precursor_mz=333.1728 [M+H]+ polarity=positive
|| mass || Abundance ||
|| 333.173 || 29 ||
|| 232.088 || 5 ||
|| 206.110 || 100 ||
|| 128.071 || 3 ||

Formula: C17H21FN4O2
Fragments: 232.088 C12H11FN3O+; 206.110 C11H13FN3+; 128.071 C6H10NO2+
Groups: aniline nitrogen; nitrile; urea; benzene ring; piperazine; aryl fluoride
Smiles: c1(F)cccc(N2CCN(C(=O)NCC3CCCO3)CC2)c1C#N
Instrument: Bruker timsTOF Pro 2
Collision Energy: 20 eV
Ccs: 173.8
